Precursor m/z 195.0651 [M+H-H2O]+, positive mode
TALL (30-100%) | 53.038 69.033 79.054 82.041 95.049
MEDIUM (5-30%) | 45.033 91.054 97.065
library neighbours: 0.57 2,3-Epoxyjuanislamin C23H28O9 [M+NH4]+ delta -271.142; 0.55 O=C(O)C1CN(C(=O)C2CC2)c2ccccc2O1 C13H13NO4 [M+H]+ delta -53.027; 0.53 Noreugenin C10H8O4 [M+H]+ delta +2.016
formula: C10H12O5
fragments: 95.049 C6H7O+; 82.041 C5H6O+; 79.054 C6H7+; 69.033 C4H5O+; 53.038 C4H5+
class: Pyrans / Pyranones and derivatives
smiles: COc1cc(C(C)CC(=O)O)oc(=O)c1
instrument: Orbitrap ID-X
collision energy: NCE 60%
